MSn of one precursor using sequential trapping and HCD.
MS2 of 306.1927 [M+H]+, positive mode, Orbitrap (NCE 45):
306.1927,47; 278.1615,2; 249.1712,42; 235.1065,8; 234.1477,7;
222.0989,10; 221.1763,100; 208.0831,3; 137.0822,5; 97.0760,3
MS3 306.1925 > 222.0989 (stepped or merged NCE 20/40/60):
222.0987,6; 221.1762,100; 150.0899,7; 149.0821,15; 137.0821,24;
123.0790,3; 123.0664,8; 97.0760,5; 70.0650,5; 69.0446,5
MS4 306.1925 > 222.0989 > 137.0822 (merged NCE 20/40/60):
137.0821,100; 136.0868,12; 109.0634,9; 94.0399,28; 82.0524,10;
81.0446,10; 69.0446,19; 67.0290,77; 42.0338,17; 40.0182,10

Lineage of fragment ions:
C15H24N5O2+ -(C6H12)-> C9H12N5O2+ -(C3H3NO2)-> C6H9N4+
{"formula": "C15H23N5O2", "smiles": "CCCCCN1CCCn2c1nc1c2c(=O)n(C)c(=O)n1C"}
